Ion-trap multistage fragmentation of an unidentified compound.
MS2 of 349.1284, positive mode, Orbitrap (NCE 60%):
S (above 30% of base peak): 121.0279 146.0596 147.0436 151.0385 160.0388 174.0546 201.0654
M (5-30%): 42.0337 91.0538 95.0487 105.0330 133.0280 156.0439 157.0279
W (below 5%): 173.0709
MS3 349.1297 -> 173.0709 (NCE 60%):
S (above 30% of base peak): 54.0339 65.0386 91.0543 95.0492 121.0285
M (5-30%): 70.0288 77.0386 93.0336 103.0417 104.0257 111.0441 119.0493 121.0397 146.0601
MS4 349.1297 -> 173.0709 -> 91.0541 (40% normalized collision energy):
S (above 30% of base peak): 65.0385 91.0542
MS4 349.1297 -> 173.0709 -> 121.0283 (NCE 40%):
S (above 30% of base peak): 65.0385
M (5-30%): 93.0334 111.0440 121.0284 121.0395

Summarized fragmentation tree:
C19H17N4O3+ -(C9H8N2O2)-> C10H9N2O+ -(C3H2N2O)-> C7H7+
Adduct: [M+H]+. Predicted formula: C19H16N4O3. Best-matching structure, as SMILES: Cn1cc(Oc2ccccc2C(=O)Nc2ccc3c(c2)CC(=O)N3)cn1.
